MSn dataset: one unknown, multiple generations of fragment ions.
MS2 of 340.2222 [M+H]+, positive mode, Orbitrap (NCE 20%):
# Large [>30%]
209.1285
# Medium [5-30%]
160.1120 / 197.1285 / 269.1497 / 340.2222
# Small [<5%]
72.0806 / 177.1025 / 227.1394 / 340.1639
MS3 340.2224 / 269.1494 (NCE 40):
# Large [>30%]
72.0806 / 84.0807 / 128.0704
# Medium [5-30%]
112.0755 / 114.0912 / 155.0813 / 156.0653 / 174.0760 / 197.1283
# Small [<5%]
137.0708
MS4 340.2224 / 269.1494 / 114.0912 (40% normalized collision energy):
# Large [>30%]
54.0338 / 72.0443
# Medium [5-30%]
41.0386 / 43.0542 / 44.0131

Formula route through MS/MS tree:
C17H30N3O4+, minus C4H9N gives C13H21N2O4+, minus C7H9NO3 gives C6H12NO+
Which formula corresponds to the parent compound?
C17H29N3O4
Resolved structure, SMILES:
CC(C)N(CCC(=O)O)C(=O)C1CCCN(C(=O)N2CCCC2)C1
